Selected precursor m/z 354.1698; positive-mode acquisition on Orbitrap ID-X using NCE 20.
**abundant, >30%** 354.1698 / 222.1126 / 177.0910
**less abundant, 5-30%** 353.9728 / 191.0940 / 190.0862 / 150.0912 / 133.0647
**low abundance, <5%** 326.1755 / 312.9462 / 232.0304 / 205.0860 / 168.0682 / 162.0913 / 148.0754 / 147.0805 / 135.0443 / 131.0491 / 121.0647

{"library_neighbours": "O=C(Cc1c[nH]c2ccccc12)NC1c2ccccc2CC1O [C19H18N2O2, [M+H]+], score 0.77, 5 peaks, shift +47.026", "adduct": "[M+H-H2O]+", "neutral_mass": "371.1733", "candidate_formulas": "C21H25NO5 (-0.5 ppm), C14H28ClF2N5S (+2.4 ppm), C14H22FN7O4 (+3.7 ppm); 29 CHNOPSFCl formulas within 5 ppm", "formula": "C21H25NO5", "smiles": "CC1(C)Cc2cccc(OCC(=O)NCC3(O)CCCc4occc43)c2O1"}
